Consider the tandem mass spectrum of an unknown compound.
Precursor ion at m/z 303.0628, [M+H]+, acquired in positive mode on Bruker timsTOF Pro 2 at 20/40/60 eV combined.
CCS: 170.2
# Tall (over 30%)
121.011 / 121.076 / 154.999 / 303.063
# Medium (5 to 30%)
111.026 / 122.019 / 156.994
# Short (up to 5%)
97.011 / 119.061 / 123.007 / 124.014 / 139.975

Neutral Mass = 302.0548
Precursor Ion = C15H15N2OS2+
Fragments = 154.999 C7H7S2+, 122.019 C7H6S+, 121.076 C7H9N2+, 121.011 C7H5S+, 111.026 C6H7S+
Formula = C15H14N2OS2
Rdbe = 10
Groups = amide; thioether; pyridine; thiophene
Smiles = O=C(C1SCCc2sccc21)N1CCc2cnccc21
Name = 1-{4H,6H,7H-thieno[3,2-c]thiopyran-4-carbonyl}-1H,2H,3H-pyrrolo[3,2-c]pyridine
